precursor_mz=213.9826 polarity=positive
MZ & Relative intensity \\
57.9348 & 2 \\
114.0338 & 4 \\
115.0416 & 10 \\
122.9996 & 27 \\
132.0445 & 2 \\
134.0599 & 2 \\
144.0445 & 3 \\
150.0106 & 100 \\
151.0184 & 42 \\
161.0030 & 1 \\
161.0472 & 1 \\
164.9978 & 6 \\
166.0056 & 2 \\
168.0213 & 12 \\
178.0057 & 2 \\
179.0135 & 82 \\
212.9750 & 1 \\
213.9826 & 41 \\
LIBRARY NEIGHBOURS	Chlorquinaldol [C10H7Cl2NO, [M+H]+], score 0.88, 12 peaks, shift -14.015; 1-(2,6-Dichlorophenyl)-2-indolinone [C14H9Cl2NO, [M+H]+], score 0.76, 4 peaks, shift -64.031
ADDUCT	[M+H]+
FORMULA	C9H5Cl2NO
CLASS	Haloquinolines
SMILES	c1c(Cl)c(O)c2ncccc2c1Cl
NAME	chloroxine
INSTRUMENT	Orbitrap ID-X
COLLISION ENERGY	60% (normalized)
